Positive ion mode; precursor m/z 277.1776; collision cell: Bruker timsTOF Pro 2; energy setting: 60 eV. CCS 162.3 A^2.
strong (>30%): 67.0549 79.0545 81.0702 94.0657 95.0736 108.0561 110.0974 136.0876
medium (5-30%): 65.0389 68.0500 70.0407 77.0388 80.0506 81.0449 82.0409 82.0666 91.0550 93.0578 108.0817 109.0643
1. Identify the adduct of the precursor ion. [M+H]+
2. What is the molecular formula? C13H20N6O
3. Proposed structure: C1(Cn2cncn2)CCCN(Cc2noc(CC)n2)C1
4. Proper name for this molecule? 1-[(5-ethyl-1,2,4-oxadiazol-3-yl)methyl]-3-[(1H-1,2,4-triazol-1-yl)methyl]piperidine
